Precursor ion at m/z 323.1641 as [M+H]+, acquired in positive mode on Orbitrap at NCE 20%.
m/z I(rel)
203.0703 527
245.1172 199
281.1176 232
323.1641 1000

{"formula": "C21H22O3", "smiles": "Cc1c(Cc2ccccc2)c(=O)oc2c(C)c(OC(C)C)ccc12"}
